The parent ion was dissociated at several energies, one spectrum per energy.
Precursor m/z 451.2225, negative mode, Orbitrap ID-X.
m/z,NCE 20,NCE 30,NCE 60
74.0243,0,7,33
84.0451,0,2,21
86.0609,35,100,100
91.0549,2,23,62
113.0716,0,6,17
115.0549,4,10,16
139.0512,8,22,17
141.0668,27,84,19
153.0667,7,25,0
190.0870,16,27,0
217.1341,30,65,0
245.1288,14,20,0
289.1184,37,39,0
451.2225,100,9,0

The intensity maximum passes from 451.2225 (C26H31N2O5-) at low energy to 86.0609 (C4H8NO-) at high energy.
{"adduct": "[M-H]-", "formula": "C26H32N2O5", "smiles": "CCOC(=O)C(CCc1ccccc1)NC(C)C(=O)N(CC(=O)O)C1Cc2ccccc2C1", "name": "Delapril"}
